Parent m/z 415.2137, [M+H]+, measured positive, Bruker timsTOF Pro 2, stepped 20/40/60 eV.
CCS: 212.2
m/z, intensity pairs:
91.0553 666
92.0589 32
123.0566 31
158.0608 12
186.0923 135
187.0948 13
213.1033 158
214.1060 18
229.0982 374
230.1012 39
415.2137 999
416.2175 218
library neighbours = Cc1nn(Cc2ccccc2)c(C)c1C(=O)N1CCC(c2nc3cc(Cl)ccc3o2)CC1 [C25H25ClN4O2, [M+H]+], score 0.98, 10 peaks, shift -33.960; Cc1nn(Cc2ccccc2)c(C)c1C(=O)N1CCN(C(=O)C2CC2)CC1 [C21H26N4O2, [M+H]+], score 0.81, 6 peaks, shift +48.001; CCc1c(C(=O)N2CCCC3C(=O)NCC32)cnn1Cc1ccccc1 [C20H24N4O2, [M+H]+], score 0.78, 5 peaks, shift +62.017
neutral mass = 414.2056
candidate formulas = C18H26N10S (+0.4 ppm), C25H26N4O2 (+2.0 ppm), C17H36ClFN4S2 (+2.5 ppm), C21H34O6S (-2.9 ppm); 100 CHNOPSFCl formulas within 10 ppm
formula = C25H26N4O2
precursor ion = C25H27N4O2+
rdbe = 15
groups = amide, benzene ring, piperidine, pyrazole
smiles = Cc1nn(Cc2ccccc2)c(C)c1C(=O)N1CCC(c2nc3ccccc3o2)CC1
